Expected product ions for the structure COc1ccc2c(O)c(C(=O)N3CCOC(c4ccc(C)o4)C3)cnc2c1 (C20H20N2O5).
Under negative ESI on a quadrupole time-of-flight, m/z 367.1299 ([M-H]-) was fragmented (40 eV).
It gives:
130.0294 (6, C8H4NO-), 131.0373 (5, C8H5NO-), 159.0329 (34, C9H5NO2-), 172.0405 (6, C10H6NO2-), 173.0482 (37, C10H7NO2-), 174.0560 (20, C10H8NO2-), 186.0200 (100, C10H4NO3-), 218.0452 (18), 227.0464 (8, C12H7N2O3-), 228.0533 (7, C12H8N2O3-), 229.0615 (5, C12H9N2O3-), 241.0621 (66, C13H9N2O3-), 243.0769 (6, C13H11N2O3-), 257.0923 (4, C14H13N2O3-), 279.0773 (8, C16H11N2O3-), 321.0878 (16, C18H13N2O4-), 322.0962 (24, C18H14N2O4-), 351.0978 (11, C19H15N2O5-), 352.1057 (7, C19H16N2O5-), 367.1304 (43, C20H19N2O5-)
